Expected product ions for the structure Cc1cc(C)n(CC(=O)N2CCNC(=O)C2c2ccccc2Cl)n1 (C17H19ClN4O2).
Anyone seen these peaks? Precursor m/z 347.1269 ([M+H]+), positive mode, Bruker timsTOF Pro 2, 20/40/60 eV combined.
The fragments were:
strong (>30%): 347.128 [C17H20ClN4O2+] 109.077 [C6H9N2+]
medium (5-30%): 319.133 [C16H20ClN4O+] 180.115 179.130 [C9H15N4+]
weak (<5%): 239.059 [C11H12ClN2O2+] 223.064 [C11H12ClN2O+] 195.070 [C10H12ClN2+] 183.069 [C9H12ClN2+] 166.042 [C9H9ClN+] 137.072 [C7H9N2O+] 125.016 [C7H6Cl+] 97.077 [C5H9N2+] 82.066
CCS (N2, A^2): 177.1
